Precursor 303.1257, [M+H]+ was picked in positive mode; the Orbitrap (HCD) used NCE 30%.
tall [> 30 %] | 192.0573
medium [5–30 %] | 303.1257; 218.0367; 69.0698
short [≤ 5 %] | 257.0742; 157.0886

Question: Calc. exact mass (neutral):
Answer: 302.1186
Question: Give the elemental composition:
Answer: C17H19ClN2O
Question: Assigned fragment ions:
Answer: 218.0367 C12H9ClNO+; 192.0573 C11H11ClN+; 69.0698 C5H9+
Question: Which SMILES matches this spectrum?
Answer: Cc1[nH]c(-c2ccc(Cl)cc2)cc1C(=O)NC1CCCC1
